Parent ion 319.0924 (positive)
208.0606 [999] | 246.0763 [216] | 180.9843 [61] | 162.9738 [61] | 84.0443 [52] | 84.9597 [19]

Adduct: [M+H]+
Neutral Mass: 318.0852
Formula: C15H14N2O6
Fragments: 246.0763 C13H12NO4+, 208.0606 C10H10NO4+, 84.0443 C4H6NO+
Smiles: O=C(O)COc1cccc2c1CN(C1CCC(=O)NC1=O)C2=O
Instrument: Orbitrap ID-X
Collision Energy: NCE 30%
